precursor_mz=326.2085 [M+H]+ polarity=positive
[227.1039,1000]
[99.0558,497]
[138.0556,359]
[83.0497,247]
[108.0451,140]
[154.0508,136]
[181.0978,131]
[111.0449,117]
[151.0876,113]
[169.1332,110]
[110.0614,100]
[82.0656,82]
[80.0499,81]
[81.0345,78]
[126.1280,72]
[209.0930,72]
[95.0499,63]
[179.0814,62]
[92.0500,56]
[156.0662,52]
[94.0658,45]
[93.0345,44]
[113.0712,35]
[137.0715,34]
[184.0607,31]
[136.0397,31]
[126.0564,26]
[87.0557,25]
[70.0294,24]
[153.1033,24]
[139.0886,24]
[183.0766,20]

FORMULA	C16H27N3O4
FRAGMENTS	227.1039 C10H15N2O4+; 138.0556 C7H8NO2+; 108.0451 C6H6NO+; 99.0558 C4H7N2O+; 83.0497 C5H7O+
RDBE	5
GROUPS	carboxylic acid, tertiary amine, urea, pyrrolidine
SMILES	C1N(CCNC(=O)N2CC3COCC3(C(=O)O)C2)CCC1(C)C
INSTRUMENT	Bruker timsTOF Pro 2
COLLISION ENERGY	60 eV
CCS	180.5
